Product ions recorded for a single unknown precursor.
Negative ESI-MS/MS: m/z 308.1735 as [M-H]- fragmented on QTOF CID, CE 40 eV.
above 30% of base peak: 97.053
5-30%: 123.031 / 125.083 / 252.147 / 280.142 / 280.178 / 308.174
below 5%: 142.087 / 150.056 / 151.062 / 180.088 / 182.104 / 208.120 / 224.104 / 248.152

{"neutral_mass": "309.1801", "precursor_ion": "C14H22N5O3-", "formula": "C14H23N5O3", "rdbe": "6", "groups": "amide, lactam, methoxy", "smiles": "CCn1nc(C)nc1NC(=O)CN1CCCCC(OC)C1=O"}
